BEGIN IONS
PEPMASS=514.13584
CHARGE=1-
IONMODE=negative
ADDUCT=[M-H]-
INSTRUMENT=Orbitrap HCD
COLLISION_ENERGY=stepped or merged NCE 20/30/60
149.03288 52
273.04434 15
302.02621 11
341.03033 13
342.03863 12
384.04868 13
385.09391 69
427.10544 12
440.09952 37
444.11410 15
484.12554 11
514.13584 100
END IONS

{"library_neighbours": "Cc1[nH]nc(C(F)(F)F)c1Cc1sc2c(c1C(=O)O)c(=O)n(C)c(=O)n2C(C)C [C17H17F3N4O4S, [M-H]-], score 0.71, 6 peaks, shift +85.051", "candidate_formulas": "C27H20ClF2N7 (-1.1 ppm), C18H22F5N5O7 (-1.6 ppm), C21H24F3N5O5S (-3.7 ppm), C28H23FN3O4P (+4.1 ppm), C20H30F4N3O2PS2 (-4.3 ppm); 231 CHNOPSFCl formulas within 5 ppm", "formula": "C21H24F3N5O5S", "precursor_ion": "C21H23F3N5O5S-", "smiles": "Cc1[nH]nc(C(F)(F)F)c1Cc1sc2c(c1C(=O)N1CC(C)(O)CO1)c(=O)n(C)c(=O)n2C(C)C"}
